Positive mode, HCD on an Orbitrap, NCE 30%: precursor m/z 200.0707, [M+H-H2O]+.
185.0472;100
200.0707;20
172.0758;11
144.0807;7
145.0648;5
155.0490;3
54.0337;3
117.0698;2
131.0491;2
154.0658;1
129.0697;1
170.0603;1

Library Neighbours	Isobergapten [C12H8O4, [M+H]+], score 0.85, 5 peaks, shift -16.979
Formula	C12H11NO3
Fragments	185.0472 C11H7NO2+; 172.0758 C11H10NO+; 155.0490 C11H7O+; 144.0807 C10H10N+
Neutral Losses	CH3 (a methyl radical) to 185.0472; CO (carbon monoxide) to 172.0758
Smiles	[nH]1cc(C(=O)O)c(-c2ccccc2OC)c1
